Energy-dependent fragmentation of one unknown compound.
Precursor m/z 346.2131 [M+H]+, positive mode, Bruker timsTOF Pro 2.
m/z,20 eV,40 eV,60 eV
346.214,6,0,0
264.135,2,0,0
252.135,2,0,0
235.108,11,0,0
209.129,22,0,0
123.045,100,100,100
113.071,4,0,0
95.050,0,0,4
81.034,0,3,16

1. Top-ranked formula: C19H27N3O3
2. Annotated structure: Cc1cc(C(=O)N2CCN(C(=O)NC3CC3C3CCC3)CC2)c(C)o1
